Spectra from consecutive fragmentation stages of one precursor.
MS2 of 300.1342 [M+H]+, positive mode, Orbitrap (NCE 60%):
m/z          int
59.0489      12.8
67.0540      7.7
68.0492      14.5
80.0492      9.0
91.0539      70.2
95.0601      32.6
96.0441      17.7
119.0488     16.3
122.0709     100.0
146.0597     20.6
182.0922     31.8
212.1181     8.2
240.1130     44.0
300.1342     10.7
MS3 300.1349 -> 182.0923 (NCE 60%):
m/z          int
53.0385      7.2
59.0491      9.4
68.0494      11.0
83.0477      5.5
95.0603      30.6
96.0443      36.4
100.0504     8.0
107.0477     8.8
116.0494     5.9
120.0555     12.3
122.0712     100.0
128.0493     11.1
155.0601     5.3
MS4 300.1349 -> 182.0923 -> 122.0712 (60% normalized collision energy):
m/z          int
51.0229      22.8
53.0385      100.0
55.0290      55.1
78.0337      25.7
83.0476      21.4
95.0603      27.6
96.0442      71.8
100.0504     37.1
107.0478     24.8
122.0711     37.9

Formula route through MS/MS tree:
C16H18N3O3+ -(C8H6O)-> C8H12N3O2+ -(C2H4O2)-> C6H8N3+
{"formula": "C16H17N3O3", "smiles": "COC(=O)C1CCn2c(nnc2C2Cc3ccccc3O2)C1"}
